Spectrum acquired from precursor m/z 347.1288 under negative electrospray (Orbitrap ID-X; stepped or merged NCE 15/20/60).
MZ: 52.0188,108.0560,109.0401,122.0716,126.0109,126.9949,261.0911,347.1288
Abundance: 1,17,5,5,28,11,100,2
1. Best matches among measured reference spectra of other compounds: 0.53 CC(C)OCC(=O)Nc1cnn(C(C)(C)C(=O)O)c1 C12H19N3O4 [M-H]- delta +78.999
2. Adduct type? [M-H]-
3. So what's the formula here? C17H21ClN4O2
4. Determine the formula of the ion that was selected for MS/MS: C17H20ClN4O2-
5. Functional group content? amide, benzene ring, aryl chloride
6. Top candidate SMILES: Cc1ccc(NCCNC(=O)C(C)(C)Oc2ccc(Cl)cc2)nn1
